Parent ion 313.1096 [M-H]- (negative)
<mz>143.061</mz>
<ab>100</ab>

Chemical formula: C19H14N4O
Assign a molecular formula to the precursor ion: C19H13N4O-
Elucidated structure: O=C(Nc1cnc2ccccc2c1)Nc1cnc2ccccc2c1
Which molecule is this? 1,3-bis(quinolin-3-yl)urea
Which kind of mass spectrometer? Bruker timsTOF Pro 2
Which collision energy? 20 eV
Collision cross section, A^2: 178.2
